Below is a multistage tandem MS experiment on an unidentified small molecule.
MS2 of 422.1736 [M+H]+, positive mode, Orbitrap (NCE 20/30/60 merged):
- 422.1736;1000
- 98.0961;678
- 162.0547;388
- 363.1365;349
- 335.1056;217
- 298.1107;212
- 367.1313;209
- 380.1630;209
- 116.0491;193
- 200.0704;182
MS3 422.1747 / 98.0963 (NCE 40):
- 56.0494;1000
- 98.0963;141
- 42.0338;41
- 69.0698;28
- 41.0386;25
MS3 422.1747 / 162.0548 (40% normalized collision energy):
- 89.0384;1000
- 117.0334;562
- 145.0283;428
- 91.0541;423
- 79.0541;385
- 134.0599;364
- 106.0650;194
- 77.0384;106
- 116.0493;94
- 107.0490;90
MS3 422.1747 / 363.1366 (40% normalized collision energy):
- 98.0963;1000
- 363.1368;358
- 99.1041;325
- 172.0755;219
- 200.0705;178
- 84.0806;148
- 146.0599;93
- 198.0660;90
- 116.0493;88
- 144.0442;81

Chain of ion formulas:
C20H28N3O5S+, minus C14H16N2O5S gives C6H12N+
C20H28N3O5S+, minus C2H5NO gives C18H23N2O4S+
{"formula": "C20H27N3O5S", "smiles": "C1(C)CCN(S(=O)(=O)c2cc(-c3c(CC)noc3NC(C)=O)ccc2OC)CC1", "name": "N-(3-ETHYL-4-{4-METHOXY-3-[(4-METHYLPIPERIDIN-1-YL)SULFONYL]PHENYL}-1,2-OXAZOL-5-YL)ACETAMIDE"}
